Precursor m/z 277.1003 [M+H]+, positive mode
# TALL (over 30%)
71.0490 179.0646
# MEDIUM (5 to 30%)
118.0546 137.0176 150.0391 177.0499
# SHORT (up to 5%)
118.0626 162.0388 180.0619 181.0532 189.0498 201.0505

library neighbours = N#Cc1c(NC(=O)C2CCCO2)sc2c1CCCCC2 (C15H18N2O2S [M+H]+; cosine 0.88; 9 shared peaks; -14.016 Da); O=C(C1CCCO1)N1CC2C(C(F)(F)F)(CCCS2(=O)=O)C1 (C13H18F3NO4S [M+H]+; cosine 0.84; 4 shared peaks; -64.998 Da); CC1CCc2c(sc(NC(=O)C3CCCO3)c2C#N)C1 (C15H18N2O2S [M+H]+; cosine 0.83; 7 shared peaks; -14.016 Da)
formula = C14H16N2O2S
smiles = N#Cc1c(NC(=O)C2CCCO2)sc2c1CCCC2
instrument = Bruker timsTOF Pro 2
collision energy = 40 eV
ccs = 162.0
